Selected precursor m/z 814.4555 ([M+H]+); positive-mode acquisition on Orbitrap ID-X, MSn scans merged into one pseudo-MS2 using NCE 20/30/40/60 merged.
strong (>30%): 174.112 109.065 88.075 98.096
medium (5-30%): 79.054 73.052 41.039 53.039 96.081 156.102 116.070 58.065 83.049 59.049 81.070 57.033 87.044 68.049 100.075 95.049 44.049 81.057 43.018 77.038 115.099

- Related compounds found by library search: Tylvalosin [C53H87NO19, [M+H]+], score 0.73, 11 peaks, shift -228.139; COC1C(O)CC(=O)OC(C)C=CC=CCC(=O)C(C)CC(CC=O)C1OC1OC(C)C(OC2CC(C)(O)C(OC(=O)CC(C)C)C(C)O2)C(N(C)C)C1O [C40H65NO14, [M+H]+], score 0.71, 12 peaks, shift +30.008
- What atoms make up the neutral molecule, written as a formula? C41H67NO15
- Can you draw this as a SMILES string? CCC(=O)OC1CC(=O)OC(C)CC=CC=CC(O)C(C)CC(CC=O)C(OC2OC(C)C(OC3CC(C)(O)C(OC(=O)CC)C(C)O3)C(N(C)C)C2O)C1OC
- Name: Midecamycin
- Taxonomic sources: Streptomyces mycarofaciens, Streptomyces fradiae
